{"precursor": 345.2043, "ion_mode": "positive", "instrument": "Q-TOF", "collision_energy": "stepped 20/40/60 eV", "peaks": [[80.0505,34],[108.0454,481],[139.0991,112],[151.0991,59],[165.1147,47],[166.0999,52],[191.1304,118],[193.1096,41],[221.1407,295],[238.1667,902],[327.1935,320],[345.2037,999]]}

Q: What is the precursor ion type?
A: [M+H]+
Q: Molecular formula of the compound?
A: C17H24N6O2
Q: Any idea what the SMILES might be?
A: Cc1c[nH]cc1C(=O)NC1CCOCC1Nc1cc(N(C)C)ncn1
